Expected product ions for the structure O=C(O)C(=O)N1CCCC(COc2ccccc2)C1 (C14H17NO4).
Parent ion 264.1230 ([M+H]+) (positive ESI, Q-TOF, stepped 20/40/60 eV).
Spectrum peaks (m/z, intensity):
77.0399 [49] "C6H5+", 79.0555 [20] "C6H7+", 81.0709 [17] "C6H9+", 96.0819 [24] "C6H10N+", 98.0978 [18] "C6H12N+",
107.0503 [83] "C7H7O+", 124.0768 [92] "C7H10NO+", 133.0657 [23] "C9H9O+", 170.0825 [23] "C8H12NO3+", 175.1127 [13] "C12H15O+",
218.1187 [100] "C13H16NO2+", 264.1239 [11] "C14H18NO4+"
